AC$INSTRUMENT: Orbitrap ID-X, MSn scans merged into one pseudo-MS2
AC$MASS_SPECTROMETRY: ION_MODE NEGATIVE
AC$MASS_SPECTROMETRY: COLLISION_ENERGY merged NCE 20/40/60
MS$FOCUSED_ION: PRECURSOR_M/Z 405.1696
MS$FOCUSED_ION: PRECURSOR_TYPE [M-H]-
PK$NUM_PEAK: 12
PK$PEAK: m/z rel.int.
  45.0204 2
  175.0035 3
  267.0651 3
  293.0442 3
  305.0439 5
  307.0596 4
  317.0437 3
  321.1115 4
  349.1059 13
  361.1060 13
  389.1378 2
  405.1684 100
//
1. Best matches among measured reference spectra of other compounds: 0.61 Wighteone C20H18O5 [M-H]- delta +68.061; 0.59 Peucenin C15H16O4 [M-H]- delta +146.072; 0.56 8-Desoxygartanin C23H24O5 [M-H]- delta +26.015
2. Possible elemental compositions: C12H31ClN6O5S (+0.9 ppm), C17H30N2O7S (-1.2 ppm), C25H26O5 (-2.8 ppm), C19H24F2N6S (+4.3 ppm), C17H34Cl2F2N2S (-4.7 ppm); 69 CHNOPSFCl formulas within 5 ppm
3. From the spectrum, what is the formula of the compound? C25H26O5
4. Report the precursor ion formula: C25H25O5-
5. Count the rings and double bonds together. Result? 13
6. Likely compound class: Isoflav-2-enes
7. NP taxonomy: Shikimates and Phenylpropanoids > Isoflavonoids > Isoflavones
8. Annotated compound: isolupalbigenin
9. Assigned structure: CC(C)=CCc1cc(-c2coc3c(CC=C(C)C)c(O)cc(O)c3c2=O)ccc1O
10. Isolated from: Lupinus luteus, Ulex parviflorus, among others
